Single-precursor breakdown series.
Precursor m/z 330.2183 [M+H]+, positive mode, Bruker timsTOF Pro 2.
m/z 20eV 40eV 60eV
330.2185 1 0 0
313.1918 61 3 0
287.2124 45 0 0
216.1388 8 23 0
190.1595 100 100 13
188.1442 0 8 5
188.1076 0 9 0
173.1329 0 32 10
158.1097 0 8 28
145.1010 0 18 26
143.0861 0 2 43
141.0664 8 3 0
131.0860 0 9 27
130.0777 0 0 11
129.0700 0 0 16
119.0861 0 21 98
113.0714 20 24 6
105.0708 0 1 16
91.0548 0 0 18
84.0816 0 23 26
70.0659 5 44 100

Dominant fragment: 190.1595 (C13H20N+) at low energy, 70.0659 (C4H8N+) at high energy.
Formula	C19H27N3O2
Smiles	Cc1cc(C)cc(C2CCN(C(=O)C3CCCN3C(N)=O)CC2)c1
